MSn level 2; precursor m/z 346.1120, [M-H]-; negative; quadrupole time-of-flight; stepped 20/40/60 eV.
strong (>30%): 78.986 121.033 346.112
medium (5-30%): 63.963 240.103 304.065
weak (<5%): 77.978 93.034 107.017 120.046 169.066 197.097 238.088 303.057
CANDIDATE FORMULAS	C18H21NO4S (+0.4 ppm), C13H19ClF5N3 (+1.5 ppm), C14H20F2N3O3P (-5.1 ppm); 69 CHNOPSFCl formulas within 10 ppm
FORMULA	C18H21NO4S
RDBE	9
GROUPS	amide, sulfone, benzene ring
SMILES	c1cccc(Oc2ccc(CNC(=O)CS(=O)(=O)C(C)C)cc2)c1
